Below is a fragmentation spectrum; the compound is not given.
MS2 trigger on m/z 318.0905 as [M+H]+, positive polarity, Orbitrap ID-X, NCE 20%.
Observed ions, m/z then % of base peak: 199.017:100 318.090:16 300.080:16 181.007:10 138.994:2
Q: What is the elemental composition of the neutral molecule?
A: C15H15N3O3S
Q: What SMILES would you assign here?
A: CCOc1ccc(NC(=O)c2cnc3n(c2=O)CCS3)cc1
